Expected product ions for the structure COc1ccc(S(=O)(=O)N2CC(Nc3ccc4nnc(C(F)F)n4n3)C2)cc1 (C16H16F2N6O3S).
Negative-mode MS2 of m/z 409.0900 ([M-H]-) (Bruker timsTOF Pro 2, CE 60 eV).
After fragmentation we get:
190.053: 0.23 "C8H5FN5-"
171.013: 0.11
169.033: 0.04
149.027: 0.05 "C6H2FN4-"
149.024: 0.03
142.041: 1.00
135.035: 0.05
118.042: 0.48
116.025: 0.85
115.030: 0.59
108.024: 0.06
107.050: 0.33 "C7H7O-"
107.038: 0.44
91.031: 0.83
90.035: 0.04
88.019: 0.44
Collision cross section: 188.2
